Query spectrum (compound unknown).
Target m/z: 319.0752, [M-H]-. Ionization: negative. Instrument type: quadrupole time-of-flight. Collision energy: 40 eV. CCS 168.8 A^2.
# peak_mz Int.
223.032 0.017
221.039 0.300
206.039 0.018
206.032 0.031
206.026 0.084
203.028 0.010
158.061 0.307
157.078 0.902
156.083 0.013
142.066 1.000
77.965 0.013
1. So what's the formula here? C15H16N2O4S
2. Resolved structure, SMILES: Cc1ccc2cccc(S(=O)(=O)NC3CC(C(=O)O)C3)c2n1
